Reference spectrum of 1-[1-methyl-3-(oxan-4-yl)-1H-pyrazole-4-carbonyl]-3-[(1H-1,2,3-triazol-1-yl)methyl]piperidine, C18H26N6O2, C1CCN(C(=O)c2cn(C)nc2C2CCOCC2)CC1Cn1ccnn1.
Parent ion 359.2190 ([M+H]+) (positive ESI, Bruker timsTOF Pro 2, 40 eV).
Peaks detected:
{"mz_array": [95.0609, 106.0657, 121.0765, 123.0561, 132.0684, 137.1080, 147.0924, 149.0717, 151.0874, 165.1030, 175.0871, 193.0978], "intensity_array": [6, 15, 10, 10, 7, 23, 100, 35, 8, 48, 18, 35]}
Collision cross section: 179.4
